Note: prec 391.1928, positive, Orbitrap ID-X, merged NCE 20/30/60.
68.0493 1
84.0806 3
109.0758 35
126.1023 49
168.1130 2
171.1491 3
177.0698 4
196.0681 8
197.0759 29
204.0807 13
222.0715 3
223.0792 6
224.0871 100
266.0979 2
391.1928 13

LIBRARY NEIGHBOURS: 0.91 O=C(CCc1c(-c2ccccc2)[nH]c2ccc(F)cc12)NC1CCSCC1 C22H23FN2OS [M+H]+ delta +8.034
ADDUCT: [M+H]+
FORMULA: C23H23FN4O
FRAGMENTS: 224.0871 C15H11FN+; 126.1023 C6H12N3+; 109.0758 C6H9N2+
RDBE: 14
NAME: 3-(5-fluoro-2-phenyl-1H-indol-3-yl)-N-[2-(1-methyl-1H-pyrazol-4-yl)ethyl]propanamide
SMILES: Cn1cc(CCNC(=O)CCc2c(-c3ccccc3)[nH]c3ccc(F)cc23)cn1
